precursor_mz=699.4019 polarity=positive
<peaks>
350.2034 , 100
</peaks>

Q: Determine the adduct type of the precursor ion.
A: [2M+H]+
Q: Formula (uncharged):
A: C19H25F2N3O
Q: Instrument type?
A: Bruker timsTOF Pro 2
Q: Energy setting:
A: 40 eV
Q: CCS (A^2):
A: 267.9
